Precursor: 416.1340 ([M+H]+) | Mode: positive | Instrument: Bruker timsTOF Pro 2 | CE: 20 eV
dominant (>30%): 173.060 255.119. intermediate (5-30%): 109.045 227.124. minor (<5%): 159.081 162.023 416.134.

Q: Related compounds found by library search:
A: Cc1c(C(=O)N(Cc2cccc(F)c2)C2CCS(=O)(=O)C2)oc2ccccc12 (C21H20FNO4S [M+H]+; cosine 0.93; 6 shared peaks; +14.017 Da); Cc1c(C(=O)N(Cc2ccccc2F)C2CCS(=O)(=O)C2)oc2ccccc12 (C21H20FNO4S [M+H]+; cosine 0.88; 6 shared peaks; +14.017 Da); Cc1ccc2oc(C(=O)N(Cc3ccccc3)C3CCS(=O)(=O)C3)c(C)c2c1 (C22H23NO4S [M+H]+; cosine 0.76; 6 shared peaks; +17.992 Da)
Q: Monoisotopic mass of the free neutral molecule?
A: 415.1254
Q: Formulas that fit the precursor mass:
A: C16H30ClNO5S2 (+3.2 ppm), C22H22FNO4S (+3.3 ppm), C15H23ClN7O3P (-5.1 ppm); 173 CHNOPSFCl formulas within 10 ppm
Q: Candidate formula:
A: C22H22FNO4S
Q: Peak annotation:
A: 109.045 C7H6F+
Q: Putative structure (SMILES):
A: Cc1ccc2oc(C(=O)N(Cc3cccc(F)c3)C3CCS(=O)(=O)C3)c(C)c2c1
Q: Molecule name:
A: N-(1,1-dioxo-1lambda6-thiolan-3-yl)-N-[(3-fluorophenyl)methyl]-3,5-dimethyl-1-benzofuran-2-carboxamide
